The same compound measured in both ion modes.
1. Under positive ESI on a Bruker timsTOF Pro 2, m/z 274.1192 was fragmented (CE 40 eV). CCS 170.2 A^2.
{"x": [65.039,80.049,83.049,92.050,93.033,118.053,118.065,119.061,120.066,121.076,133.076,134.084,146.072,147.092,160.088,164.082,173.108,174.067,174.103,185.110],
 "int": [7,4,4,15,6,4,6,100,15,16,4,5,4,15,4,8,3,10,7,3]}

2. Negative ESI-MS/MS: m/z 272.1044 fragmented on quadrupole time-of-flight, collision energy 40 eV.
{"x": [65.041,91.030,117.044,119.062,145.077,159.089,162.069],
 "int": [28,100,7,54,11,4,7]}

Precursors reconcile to 273.1119 from 274.1192 as [M+H]+; 273.1117 from 272.1044 as [M-H]-.
Formula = C14H15N3O3
Fragments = from the [M-H]- precursor, 162.069 C8H8N3O-, 119.062 C7H7N2-, 117.044 C7H5N2-, 91.030 C5H3N2-, 65.041 C5H5-
Smiles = O=C(NC1CC2(C(=O)O)CC12)c1ccnc(C2CC2)n1
